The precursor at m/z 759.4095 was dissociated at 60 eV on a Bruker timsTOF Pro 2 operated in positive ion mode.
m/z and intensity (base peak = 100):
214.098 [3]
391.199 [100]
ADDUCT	[2M+Na]+
FORMULA	C22H28N2O3
FRAGMENTS	391.199 C22H28N2NaO3+
